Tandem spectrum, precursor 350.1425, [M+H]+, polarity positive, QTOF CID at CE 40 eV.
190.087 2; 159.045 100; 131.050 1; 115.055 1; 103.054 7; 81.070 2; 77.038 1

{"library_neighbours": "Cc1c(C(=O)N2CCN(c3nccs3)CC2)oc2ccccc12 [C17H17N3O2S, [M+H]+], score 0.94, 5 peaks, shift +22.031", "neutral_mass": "349.1348", "formula": "C18H23NO4S", "smiles": "C(=O)(c1oc2ccccc2c1C)N(C)C1CCCCC1S(C)(=O)=O"}
